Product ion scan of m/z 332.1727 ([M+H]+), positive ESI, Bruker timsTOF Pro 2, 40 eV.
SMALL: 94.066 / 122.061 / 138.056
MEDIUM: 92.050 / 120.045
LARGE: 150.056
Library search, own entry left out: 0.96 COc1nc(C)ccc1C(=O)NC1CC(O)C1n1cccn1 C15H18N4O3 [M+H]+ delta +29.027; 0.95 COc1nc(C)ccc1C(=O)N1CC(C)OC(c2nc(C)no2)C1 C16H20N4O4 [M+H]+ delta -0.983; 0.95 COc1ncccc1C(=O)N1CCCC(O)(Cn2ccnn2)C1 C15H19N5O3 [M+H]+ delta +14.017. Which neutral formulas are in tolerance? C16H21N5O3 (+3.0 ppm), C13H22F5N3O (-8.7 ppm), C10H26ClN5O5 (+9.6 ppm); 34 CHNOPSFCl formulas within 10 ppm. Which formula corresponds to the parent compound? C16H21N5O3. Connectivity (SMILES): C1CN(Cc2noc(C)n2)CCN1C(=O)c1ccc(C)nc1OC.
